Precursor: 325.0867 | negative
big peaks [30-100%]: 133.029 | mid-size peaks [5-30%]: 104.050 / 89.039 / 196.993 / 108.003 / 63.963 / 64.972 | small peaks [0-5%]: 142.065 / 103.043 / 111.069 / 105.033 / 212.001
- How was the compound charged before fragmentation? [M-H]-
- Candidate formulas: C13H24FO2PS2 (+0.1 ppm), C8H17F3N2O8 (+0.8 ppm), C14H18N2O5S (+1.0 ppm), C9H19ClN6O3S (+3.6 ppm), C16H19ClO5 (+5.8 ppm); 77 CHNOPSFCl formulas within 10 ppm
- What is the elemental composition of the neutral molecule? C14H18N2O5S
- Deduce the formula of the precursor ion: C14H17N2O5S-
- Fragment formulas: 133.029 C8H5O2-, 108.003 C6H4S-, 89.039 C7H5-
- Moieties: lactone, tertiary amine, sulfonamide, benzene ring, morpholine
- What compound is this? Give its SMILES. CN1CCOC(CNS(=O)(=O)c2ccc3c(c2)C(=O)OC3)C1
- Proper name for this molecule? N-[(4-methylmorpholin-2-yl)methyl]-3-oxo-1,3-dihydro-2-benzofuran-5-sulfonamide
- Instrument: Bruker timsTOF Pro 2
- Which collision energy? 60 eV
- Collision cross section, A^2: 177.9
